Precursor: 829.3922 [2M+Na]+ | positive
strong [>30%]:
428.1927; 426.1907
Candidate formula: C22H30ClN3O2
Instrument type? Bruker timsTOF Pro 2
Energy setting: stepped 20/40/60 eV
